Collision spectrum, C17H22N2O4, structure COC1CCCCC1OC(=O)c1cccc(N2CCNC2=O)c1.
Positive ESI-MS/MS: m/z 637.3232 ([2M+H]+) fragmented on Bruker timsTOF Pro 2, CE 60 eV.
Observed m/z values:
81.0717 (246), 113.0964 (188), 161.0722 (32), 189.0676 (999), 207.0769 (822)
